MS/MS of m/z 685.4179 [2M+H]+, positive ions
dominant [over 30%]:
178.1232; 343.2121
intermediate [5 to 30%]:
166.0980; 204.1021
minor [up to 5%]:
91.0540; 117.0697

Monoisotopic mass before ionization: 342.2056
Neutral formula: C19H26N4O2
Informative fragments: 91.0540 = benzyl/tropylium
What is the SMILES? Cc1[nH]ncc1CCCNC(=O)N1CCOC(Cc2ccccc2)C1
Substance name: 2-benzyl-N-[3-(5-methyl-1H-pyrazol-4-yl)propyl]morpholine-4-carboxamide
MS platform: Bruker timsTOF Pro 2
Which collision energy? stepped 20/40/60 eV
Collision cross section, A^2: 262.1
